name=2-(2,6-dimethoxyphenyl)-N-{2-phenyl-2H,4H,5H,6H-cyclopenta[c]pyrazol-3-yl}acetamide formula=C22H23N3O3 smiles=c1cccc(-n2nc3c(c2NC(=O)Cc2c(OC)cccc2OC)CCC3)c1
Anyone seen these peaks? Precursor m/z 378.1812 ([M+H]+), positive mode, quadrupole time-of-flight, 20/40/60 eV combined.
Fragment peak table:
S > 30 % | 378.182 [C22H24N3O3+] 200.119 [C12H14N3+] 132.069
M 5–30 % | 183.092 [C12H11N2+] 173.107 151.076 [C9H11O2+] 143.073 91.055 [C7H7+] 77.039 [C6H5+]
W ≤ 5 % | 182.084 [C12H10N2+] 156.080 93.070 [C7H9+]
CCS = 187.4
